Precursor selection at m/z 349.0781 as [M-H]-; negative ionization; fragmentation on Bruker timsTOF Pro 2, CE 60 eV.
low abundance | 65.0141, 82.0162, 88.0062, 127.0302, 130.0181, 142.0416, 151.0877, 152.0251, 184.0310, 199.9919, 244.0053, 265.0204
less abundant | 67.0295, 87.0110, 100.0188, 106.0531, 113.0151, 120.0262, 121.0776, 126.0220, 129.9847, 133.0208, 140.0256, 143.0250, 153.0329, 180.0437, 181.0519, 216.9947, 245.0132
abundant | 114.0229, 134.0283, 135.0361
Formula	C15H15FN4O3S
Smiles	N#Cc1ccc(F)c(NS(=O)(=O)c2cnn(C3CCOCC3)c2)c1
Name	N-(5-cyano-2-fluorophenyl)-1-(oxan-4-yl)-1H-pyrazole-4-sulfonamide
